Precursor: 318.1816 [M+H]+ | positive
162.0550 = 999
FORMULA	C17H23N3O3
FRAGMENTS	162.0550 C9H8NO2+
SMILES	c1cc2c(cc1CNC1CCC(NC(C)=O)CC1)oc(=O)n2C
INSTRUMENT	Orbitrap ID-X
COLLISION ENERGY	15% (normalized)
